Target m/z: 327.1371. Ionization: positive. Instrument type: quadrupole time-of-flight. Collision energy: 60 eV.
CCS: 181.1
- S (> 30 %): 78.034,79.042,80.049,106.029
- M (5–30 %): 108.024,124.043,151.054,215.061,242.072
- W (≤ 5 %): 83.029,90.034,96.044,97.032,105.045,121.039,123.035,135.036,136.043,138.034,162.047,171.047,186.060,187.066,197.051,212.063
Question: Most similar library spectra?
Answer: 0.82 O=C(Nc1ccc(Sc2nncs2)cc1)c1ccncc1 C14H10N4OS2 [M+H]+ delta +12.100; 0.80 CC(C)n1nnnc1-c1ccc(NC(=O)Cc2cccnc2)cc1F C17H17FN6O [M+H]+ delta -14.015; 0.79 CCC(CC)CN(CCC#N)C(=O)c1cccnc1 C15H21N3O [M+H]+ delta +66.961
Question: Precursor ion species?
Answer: [M+H]+
Question: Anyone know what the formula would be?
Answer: C16H15FN6O
Question: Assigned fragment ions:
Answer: 215.061 C12H8FN2O+, 187.066 C11H8FN2+, 138.034 C7H5FNO+, 108.024 C6H3FN+, 106.029 C6H4NO+, 105.045 C6H5N2+, 80.049 C5H6N+, 78.034 C5H4N+
Question: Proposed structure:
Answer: c1ccncc1C(=O)Nc1ccc(-c2nnnn2C(C)C)c(F)c1
